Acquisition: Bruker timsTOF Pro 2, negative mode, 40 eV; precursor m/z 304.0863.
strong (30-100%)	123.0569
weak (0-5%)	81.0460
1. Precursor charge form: [M-H]-
2. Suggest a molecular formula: C15H16ClN3O2
3. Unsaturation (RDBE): 9
4. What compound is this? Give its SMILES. Cc1ncn(CCC(=O)Nc2cccc(Cl)c2)c(=O)c1C
5. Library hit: N-(3-chlorophenyl)-3-(4,5-dimethyl-6-oxo-1,6-dihydropyrimidin-1-yl)propanamide
